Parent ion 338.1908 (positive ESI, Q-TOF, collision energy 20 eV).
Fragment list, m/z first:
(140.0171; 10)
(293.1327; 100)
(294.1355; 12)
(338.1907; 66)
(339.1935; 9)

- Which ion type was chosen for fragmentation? [M+H]+
- Elemental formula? C17H27N3O2S
- Proposed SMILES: CN(C)CC1COC2(CCCC2)CN1Cc1cc(C(N)=O)cs1
